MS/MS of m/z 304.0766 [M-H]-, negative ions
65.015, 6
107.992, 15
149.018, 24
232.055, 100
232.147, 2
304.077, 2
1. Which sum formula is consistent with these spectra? C14H15N3O3S
2. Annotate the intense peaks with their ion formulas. 232.055 C11H10N3OS-, 149.018 C7H5N2S-, 65.015 C3HN2-
3. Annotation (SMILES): O=C(O)CCN(C(=O)c1cc(-c2cccs2)[nH]n1)C1CC1
4. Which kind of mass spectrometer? Bruker timsTOF Pro 2
5. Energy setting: 20/40/60 eV combined
6. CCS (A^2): 172.5
